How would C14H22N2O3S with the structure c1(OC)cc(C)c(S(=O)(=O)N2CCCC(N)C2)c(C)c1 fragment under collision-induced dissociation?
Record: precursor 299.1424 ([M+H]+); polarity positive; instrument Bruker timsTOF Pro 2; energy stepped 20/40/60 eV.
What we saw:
[
- 77.0394 [12] C6H5+
- 79.0549 [11]
- 82.0658 [3] C5H8N+
- 91.0549 [21] C7H7+
- 103.0549 [21] C8H7+
- 105.0705 [21] C8H9+
- 120.0576 [6] C8H8O+
- 135.0813 [98] C9H11O+
- 151.0764 [16]
- 163.0547 [18]
- 163.0876 [2]
- 199.0432 [67] C9H11O3S+
- 282.1165 [100] C14H20NO3S+
- 299.1423 [27] C14H23N2O3S+
]
